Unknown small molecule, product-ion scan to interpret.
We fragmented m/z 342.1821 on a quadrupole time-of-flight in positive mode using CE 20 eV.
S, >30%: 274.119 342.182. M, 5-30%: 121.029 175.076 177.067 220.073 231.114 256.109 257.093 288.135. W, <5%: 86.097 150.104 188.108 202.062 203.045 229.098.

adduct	[M+H]+
formula	C19H23N3O3
rdbe	10
groups	amide, benzene ring
smiles	O=C(Cc1noc(-c2ccc(OCC3CC3)cc2)n1)NC1CCCC1
